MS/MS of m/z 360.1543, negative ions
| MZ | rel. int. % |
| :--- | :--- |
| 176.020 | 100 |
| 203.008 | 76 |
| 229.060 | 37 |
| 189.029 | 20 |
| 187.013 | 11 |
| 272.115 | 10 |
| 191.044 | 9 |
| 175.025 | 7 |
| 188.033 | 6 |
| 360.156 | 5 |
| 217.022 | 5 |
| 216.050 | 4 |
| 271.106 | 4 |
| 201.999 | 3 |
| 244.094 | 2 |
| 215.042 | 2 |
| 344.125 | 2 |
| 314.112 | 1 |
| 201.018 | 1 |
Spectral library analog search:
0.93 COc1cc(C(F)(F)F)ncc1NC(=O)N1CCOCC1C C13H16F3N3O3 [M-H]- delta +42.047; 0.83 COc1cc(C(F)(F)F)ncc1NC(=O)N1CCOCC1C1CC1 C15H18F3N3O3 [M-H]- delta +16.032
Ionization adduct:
[M-H]-
Candidate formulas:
C16H22F3N3O3 (+0.7 ppm), C22H20FN3O (+7.0 ppm), C12H26F3N5S2 (+9.4 ppm); 66 CHNOPSFCl formulas within 10 ppm
Composition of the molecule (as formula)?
C16H22F3N3O3
What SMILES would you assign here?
COc1cc(C(F)(F)F)ncc1NC(=O)N1CCOCC1CC(C)C
Name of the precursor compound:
N-[4-methoxy-6-(trifluoromethyl)pyridin-3-yl]-3-(2-methylpropyl)morpholine-4-carboxamide
Instrument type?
Bruker timsTOF Pro 2
CE:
40 eV
Collision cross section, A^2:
183.0
